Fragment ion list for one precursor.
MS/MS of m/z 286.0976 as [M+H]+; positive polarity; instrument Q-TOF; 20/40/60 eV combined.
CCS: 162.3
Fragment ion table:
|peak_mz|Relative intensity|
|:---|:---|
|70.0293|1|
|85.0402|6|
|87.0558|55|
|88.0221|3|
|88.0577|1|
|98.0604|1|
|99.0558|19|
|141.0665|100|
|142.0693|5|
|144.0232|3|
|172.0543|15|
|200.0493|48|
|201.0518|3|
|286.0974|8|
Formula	C10H15N5O3S
Groups	amide, urea, thioether
Smiles	CCn1c(SC(C)C(=O)N2CCNC2=O)n[nH]c1=O
Name	4-ethyl-3-{[1-oxo-1-(2-oxoimidazolidin-1-yl)propan-2-yl]sulfanyl}-4,5-dihydro-1H-1,2,4-triazol-5-one
